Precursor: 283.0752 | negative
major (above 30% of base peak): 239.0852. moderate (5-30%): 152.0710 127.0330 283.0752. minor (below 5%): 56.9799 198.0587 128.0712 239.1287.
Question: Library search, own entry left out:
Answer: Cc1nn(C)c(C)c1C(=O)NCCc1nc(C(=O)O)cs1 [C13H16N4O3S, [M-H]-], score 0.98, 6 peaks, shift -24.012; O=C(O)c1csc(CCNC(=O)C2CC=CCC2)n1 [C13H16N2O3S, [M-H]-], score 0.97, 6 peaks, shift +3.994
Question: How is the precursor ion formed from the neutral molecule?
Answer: [M-H]-
Question: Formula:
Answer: C12H16N2O4S
Question: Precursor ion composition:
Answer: C12H15N2O4S-
Question: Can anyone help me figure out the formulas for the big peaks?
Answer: 239.0852 C11H15N2O2S-, 127.0330 C5H7N2S-
Question: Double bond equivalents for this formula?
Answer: 6
Question: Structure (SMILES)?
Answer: O=C(O)c1csc(CCNC(=O)C2CCCCO2)n1
Question: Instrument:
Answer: Orbitrap ID-X
Question: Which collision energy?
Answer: NCE 20
